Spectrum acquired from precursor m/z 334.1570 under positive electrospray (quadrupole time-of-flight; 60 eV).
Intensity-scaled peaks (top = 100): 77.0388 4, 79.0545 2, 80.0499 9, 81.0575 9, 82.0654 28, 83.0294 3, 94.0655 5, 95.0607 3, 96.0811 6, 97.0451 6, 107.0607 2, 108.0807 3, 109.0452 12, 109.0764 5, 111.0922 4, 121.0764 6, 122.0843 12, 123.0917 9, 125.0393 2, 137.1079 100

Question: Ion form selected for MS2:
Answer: [M+H]+
Question: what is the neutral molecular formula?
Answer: C17H20FN3O3
Question: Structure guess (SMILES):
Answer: Cc1nn(C)c(C)c1C(C)C(=O)NC(C(=O)O)c1ccccc1F
